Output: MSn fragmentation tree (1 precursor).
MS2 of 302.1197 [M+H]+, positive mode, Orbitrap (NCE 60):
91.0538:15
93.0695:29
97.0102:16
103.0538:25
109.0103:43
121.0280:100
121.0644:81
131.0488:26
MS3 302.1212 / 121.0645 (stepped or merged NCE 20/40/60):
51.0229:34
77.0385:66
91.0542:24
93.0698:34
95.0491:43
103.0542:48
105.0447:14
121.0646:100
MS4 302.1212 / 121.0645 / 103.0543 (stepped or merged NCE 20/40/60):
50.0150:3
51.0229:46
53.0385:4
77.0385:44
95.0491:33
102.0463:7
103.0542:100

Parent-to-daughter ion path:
C17H20NO2S+, minus C9H11NOS gives C8H9O+, minus H2O gives C8H7+
Question: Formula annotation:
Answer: C17H19NO2S
Question: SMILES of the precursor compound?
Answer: CCOc1ccccc1C(=O)NCC1(c2cccs2)CC1
